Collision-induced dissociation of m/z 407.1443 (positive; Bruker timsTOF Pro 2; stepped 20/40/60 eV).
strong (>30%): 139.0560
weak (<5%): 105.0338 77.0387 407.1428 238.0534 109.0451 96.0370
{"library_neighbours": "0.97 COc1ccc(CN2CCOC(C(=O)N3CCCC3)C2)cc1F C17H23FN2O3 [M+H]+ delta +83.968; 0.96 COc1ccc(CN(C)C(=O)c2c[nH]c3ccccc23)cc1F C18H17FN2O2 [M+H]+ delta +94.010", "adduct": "[M+H]+", "candidate_formulas": "C20H23FN2O4S (+1.9 ppm), C31H18O (+3.1 ppm), C19H26Cl2F2N2O (-4.9 ppm); 174 CHNOPSFCl formulas within 10 ppm", "formula": "C20H23FN2O4S", "precursor_ion": "C20H24FN2O4S+", "fragments": "238.0534 C11H12NO3S+, 139.0560 C8H8FO+, 105.0338 C7H5O+, 77.0387 C6H5+", "smiles": "COc1ccc(CN(C)C(=O)c2cccc(S(=O)(=O)N3CCCC3)c2)cc1F", "name": "N-[(3-fluoro-4-methoxyphenyl)methyl]-N-methyl-3-(pyrrolidine-1-sulfonyl)benzamide"}
